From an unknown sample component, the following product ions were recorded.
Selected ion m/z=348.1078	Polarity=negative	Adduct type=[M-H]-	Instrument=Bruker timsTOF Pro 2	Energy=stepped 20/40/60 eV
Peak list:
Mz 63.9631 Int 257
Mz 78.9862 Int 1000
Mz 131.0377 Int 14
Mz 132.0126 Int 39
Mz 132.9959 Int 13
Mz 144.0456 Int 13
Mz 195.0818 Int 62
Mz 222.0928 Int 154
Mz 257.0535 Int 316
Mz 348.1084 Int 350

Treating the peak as [M-H]- leaves a neutral of 348.1078 + 1.0073 = 349.1151 Da.
Elemental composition C18H20FNO3S (+0.8 ppm, RDBE 9), picked from 79 formulas within 10 ppm.
Major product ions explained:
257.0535 C11H12FNO3S-, loss of C7H7
222.0928 C15H12NO-, loss of C3H7FO2S
132.0126 C4H6NO2S-, loss of C14H13FO
78.9862 CH3O2S-, loss of C17H16FNO
63.9631 O2S-, loss of C18H19FNO
So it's CS(=O)(=O)CCC(=O)NC(Cc1ccccc1)c1ccccc1F, which fits C18H20FNO3S.
